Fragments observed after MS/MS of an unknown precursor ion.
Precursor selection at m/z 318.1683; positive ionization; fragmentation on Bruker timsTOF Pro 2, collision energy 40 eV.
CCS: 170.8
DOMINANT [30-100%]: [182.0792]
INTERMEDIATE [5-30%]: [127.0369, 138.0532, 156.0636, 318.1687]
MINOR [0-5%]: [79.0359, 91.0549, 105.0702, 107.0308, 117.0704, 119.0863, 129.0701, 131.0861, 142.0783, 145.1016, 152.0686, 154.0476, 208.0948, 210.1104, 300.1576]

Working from [M+H]+: M = 318.1683 - 1.0073 = 317.1610 Da.
Of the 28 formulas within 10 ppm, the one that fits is C16H22F3NO2 (+2.4 ppm, RDBE 5).
Assigned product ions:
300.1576 C16H21F3NO+, loss of water (H2O)
182.0792 C7H11F3NO+, loss of C9H12O
156.0636 C5H9F3NO+, loss of C11H14O
154.0476 C5H7F3NO+, loss of C11H16O
138.0532 C5H7F3N+, loss of C11H16O2
127.0369 C4H6F3O+, loss of C12H17NO
79.0359 C3H5F2+, loss of C13H18FNO2
Substructure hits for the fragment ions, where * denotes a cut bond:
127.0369 *CC(C)(O)C(F)(F)F
Matched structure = 1,1,1-trifluoro-3-{4-[2-(hydroxymethyl)phenyl]piperidin-1-yl}-2-methylpropan-2-ol, C16H22F3NO2, CC(O)(CN1CCC(c2ccccc2CO)CC1)C(F)(F)F
